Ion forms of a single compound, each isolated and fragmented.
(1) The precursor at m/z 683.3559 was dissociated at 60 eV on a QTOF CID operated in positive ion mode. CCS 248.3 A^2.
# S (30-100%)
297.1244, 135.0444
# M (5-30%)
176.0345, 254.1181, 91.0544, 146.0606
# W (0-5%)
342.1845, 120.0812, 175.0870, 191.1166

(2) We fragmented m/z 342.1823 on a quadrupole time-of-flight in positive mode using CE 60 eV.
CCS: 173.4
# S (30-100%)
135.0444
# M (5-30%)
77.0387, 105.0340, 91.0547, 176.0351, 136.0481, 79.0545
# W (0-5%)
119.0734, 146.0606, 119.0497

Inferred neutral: 341.1743 from 683.3559 as [2M+H]+; 341.1750 from 342.1823 as [M+H]+
Question: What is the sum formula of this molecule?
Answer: C19H23N3O3
Question: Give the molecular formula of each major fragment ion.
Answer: from the [M+H]+ precursor, 176.0351 C9H6NO3+, 135.0444 C8H7O2+, 105.0340 C7H5O+, 91.0547 C7H7+, 77.0387 C6H5+
Question: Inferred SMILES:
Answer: CN(C)Cc1ccc(CNC(=O)NCc2ccc3c(c2)OCO3)cc1
